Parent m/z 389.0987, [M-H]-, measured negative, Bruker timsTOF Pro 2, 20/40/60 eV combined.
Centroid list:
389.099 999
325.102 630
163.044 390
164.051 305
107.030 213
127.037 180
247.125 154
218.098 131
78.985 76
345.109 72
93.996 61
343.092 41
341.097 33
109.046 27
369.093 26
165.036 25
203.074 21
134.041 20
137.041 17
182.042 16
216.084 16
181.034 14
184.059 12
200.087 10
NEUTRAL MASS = 390.1061
FORMULA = C16H20F2N2O5S
NEUTRAL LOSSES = CO2 (carbon dioxide) to 345.109
SMILES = Cc1cc(C(=O)N(CC(=O)O)C2CCN(S(C)(=O)=O)CC2)c(F)cc1F
NAME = 2-[1-(2,4-difluoro-5-methylphenyl)-N-(1-methanesulfonylpiperidin-4-yl)formamido]acetic acid
